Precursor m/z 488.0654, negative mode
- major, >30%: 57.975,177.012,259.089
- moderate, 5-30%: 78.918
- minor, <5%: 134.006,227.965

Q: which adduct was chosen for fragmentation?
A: [M-H]-
Q: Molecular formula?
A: C22H24BrN3O3S
Q: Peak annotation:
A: 78.918 Br-, 57.975 CNS-
Q: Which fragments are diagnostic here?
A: 78.918 = bromide
Q: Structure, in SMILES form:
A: COc1ccc(C(=O)NC(=S)Nc2ccccc2C(=O)NC2CCCCC2)cc1Br
Q: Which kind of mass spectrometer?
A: Orbitrap ID-X, MSn scans merged into one pseudo-MS2
Q: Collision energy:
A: merged NCE 15/20/40/60
